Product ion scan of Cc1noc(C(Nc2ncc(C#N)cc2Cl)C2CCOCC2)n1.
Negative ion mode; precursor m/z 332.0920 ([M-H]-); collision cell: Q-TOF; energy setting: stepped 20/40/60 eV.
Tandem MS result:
m/e | relative abundance | Annotation
--- | --- | ---
332.093 | 100 | C15H15ClN5O2-
248.061 | 36 | C12H11ClN3O-
255.090 | 31 | C13H11N4O2-
225.078 | 9 | C12H9N4O-
228.078 | 8 | 
136.991 | 5 | C6H2ClN2-
152.001 | 4 | C6H3ClN3-
291.066 | 3 | C13H12ClN4O2-
209.046 | 3 | C11H5N4O-
116.024 | 3 | C6H2N3-
218.049 | 3 | C11H9ClN3-
